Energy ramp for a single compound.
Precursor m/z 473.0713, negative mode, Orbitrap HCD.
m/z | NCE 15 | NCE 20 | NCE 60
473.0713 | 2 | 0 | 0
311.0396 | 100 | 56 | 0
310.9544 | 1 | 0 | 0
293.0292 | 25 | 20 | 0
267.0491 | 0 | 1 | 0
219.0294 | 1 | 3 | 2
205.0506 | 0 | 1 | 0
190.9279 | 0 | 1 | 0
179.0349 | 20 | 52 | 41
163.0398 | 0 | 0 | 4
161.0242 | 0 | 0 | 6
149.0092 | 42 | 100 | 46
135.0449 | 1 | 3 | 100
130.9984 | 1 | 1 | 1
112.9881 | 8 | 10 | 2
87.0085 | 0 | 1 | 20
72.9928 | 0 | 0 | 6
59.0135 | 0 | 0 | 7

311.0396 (C13H11O9-) dominates at low energy and 135.0449 (C8H7O2-) at high energy.
Adduct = [M-H]-
Fragments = 311.0396 C13H11O9-; 293.0292 C13H9O8-; 179.0349 C9H7O4-; 149.0092 C4H5O6-; 135.0449 C8H7O2-; 87.0085 C3H3O3-
Formula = C22H18O12
Class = Organic acids and derivatives > Carboxylic acids and derivatives > Tetracarboxylic acids and derivatives
Np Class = Shikimates and Phenylpropanoids / Phenylpropanoids (C6-C3) / Cinnamic acids and derivatives
Smiles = O=C(C=Cc1ccc(O)c(O)c1)OC(C(=O)O)C(OC(=O)C=Cc1ccc(O)c(O)c1)C(=O)O
Name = Chicoric acid
Main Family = Asteraceae
